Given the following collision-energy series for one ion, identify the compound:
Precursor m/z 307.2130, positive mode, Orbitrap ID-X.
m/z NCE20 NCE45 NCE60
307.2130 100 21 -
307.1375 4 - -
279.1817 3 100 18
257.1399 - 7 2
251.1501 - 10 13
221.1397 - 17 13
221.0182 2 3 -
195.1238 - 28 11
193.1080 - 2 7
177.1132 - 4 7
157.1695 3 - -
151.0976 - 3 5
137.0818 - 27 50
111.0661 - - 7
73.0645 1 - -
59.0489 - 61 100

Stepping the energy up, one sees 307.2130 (C16H27N4O2+) lose its lead to 59.0489 (C3H7O+).
adduct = [M+H]+
fragments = 279.1817 C14H23N4O2+; 251.1501 C12H19N4O2+; 221.1397 C11H17N4O+; 195.1238 C9H15N4O+; 137.0818 C6H9N4+; 59.0489 C3H7O+
formula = C16H26N4O2
smiles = COCCn1c(C2CCC2)nnc1N1CCOC2(CCC2)C1
